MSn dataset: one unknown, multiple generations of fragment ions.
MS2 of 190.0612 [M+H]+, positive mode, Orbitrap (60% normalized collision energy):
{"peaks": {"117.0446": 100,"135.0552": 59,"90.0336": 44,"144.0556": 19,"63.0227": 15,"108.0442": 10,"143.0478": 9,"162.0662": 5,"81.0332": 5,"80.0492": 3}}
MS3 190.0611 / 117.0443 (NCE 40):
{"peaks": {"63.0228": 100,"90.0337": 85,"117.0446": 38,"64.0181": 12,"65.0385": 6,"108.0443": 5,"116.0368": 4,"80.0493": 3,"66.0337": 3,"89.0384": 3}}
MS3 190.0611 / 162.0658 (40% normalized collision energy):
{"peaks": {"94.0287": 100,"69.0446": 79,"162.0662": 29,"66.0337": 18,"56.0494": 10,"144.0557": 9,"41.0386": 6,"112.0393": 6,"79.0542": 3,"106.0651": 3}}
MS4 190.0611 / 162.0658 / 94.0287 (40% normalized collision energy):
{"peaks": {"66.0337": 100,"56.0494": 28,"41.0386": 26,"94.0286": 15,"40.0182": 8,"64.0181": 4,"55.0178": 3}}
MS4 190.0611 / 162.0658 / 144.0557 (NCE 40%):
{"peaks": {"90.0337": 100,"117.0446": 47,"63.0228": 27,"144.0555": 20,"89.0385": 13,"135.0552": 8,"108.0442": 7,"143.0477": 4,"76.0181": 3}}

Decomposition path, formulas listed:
C9H8N3O2+, minus CO gives C8H8N3O+, minus C3H4N2 gives C5H4NO+
C9H8N3O2+, minus CO gives C8H8N3O+, minus H2O gives C8H6N3+
1. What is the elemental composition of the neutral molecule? C9H7N3O2
2. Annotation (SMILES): O=C(O)c1cccc(-n2cccn2)n1
